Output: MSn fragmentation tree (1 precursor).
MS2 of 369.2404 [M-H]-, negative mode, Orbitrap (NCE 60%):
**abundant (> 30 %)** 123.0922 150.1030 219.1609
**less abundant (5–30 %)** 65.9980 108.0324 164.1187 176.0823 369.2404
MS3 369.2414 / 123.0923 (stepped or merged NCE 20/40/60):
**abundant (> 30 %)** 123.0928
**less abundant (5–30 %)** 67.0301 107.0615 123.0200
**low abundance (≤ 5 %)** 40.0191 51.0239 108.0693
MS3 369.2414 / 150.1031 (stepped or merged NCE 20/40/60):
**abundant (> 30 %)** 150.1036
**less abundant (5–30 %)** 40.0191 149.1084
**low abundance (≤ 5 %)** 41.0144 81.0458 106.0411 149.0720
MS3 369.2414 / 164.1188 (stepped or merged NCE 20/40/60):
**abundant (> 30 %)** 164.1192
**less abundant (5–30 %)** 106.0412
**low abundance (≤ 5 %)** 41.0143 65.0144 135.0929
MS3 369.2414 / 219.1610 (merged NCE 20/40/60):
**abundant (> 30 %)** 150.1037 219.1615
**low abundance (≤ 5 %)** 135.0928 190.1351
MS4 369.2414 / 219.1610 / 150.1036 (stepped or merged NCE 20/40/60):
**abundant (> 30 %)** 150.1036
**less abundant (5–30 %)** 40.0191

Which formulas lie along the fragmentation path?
C20H29N6O-, minus C13H18N4O gives C7H11N2-
C20H29N6O-, minus C12H17N3O gives C8H12N3-
C20H29N6O-, minus C11H15N3O gives C9H14N3-
C20H29N6O-, minus C8H10N2O gives C12H19N4-, minus C4H7N gives C8H12N3-
formula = C20H30N6O
smiles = Cc1cc(N2CCN(C(=O)c3cn[nH]c3C(C)(C)C)CC2)nc(C(C)C)n1
